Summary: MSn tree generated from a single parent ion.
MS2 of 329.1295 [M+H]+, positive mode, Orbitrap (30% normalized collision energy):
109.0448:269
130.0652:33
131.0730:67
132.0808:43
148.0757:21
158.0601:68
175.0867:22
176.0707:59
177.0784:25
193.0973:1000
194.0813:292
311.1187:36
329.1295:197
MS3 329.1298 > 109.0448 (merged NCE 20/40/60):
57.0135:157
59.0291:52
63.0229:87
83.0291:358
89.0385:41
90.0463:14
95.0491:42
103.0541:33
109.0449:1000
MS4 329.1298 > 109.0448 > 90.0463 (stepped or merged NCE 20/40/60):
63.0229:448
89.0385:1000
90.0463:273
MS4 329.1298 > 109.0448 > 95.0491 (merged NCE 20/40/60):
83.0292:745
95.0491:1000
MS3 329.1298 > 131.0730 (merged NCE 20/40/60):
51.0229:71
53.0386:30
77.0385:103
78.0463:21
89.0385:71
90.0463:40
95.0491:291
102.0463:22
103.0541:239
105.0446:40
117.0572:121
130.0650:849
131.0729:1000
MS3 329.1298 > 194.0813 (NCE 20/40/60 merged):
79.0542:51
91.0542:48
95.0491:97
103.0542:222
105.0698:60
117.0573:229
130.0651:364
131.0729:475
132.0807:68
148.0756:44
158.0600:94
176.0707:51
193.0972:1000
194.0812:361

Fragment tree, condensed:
C18H18FN2O3+ -(C11H12N2O3)-> C7H6F+ -(F)-> C7H6+
C18H18FN2O3+ -(C9H9FNO3)-> C9H9N+
formula	C18H17FN2O3
smiles	O=C(Cc1ccc(F)cc1)NCc1ccc(C(=O)O)c(C2CC2)n1
